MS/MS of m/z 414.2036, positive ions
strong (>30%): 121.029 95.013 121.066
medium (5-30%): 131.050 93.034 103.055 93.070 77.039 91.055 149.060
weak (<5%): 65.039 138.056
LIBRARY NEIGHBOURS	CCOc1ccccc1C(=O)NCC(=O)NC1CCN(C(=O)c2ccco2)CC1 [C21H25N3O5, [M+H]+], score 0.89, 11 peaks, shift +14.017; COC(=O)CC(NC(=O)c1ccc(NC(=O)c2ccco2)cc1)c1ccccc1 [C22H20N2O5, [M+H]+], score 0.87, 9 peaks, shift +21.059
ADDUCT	[M+H]+
NEUTRAL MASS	413.1951
CANDIDATE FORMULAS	C19H34ClF2NO2S (-0.9 ppm), C22H27N3O5 (+3.0 ppm), C22H30ClF2NO2 (+7.3 ppm); 94 CHNOPSFCl formulas within 10 ppm
FORMULA	C22H27N3O5
SMILES	c1(OCC)ccccc1C(=O)N1CCC(NC(=O)CN(C)C(=O)c2ccco2)CC1
INSTRUMENT	Bruker timsTOF Pro 2
COLLISION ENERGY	60 eV
CCS	194.7
